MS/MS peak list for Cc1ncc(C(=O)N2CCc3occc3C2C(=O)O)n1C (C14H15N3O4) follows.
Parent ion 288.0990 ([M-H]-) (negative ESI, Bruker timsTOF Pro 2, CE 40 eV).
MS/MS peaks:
m/z	80.037	81.045	93.034	94.029	95.061	118.030	120.045	121.028	137.072	139.051	146.025	148.040	185.097	200.119	216.114	228.078	229.086	244.108
Intensity	11	7	36	6	100	5	30	2	4	5	3	14	6	3	6	4	7	5
ann	-	C4H5N2-	C6H5O-	C5H4NO-	C5H7N2-	C7H4NO-	C7H6NO-	C7H5O2-	C7H9N2O-	-	C8H4NO2-	C8H6NO2-	-	C12H14N3-	C12H14N3O-	C12H10N3O2-	-	C13H14N3O2-
Collision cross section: 177.4
